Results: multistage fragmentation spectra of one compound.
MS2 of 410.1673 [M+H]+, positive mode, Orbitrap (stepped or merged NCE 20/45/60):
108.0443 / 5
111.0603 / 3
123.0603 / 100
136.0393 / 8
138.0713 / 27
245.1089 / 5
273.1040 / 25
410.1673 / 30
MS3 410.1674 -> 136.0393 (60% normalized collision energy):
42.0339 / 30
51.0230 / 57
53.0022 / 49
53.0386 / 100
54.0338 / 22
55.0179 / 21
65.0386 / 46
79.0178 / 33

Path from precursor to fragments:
C23H22F2N3O2+ -(C16H16F2N2)-> C7H6NO2+
Formula: C23H21F2N3O2
Smiles: Cc1cc(CNC(=O)c2cncc(C(=O)NCc3ccc(F)c(C)c3)c2)ccc1F
